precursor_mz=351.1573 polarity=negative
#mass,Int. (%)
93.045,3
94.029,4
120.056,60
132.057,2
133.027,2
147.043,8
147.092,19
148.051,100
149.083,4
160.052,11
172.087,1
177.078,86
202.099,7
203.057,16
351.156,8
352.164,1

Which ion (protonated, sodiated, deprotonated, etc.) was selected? [M-H]-
Which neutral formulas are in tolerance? C18H20N6O2 (-0.6 ppm), C11H25FN8S2 (+5.1 ppm), C26H21F (+5.2 ppm), C11H25N6O5P (+6.2 ppm); 54 CHNOPSFCl formulas within 10 ppm
Identify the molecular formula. C18H20N6O2
Elemental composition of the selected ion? C18H19N6O2-
Key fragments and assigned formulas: 177.078 C8H9N4O-, 148.051 C7H6N3O-, 120.056 C6H6N3-
Annotated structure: N(CCc1nnc(-c2ccco2)[nH]1)C(=O)c1ccc(NCC2CC2)nc1
Which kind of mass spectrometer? Bruker timsTOF Pro 2
Collision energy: 40 eV
CCS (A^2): 220.5
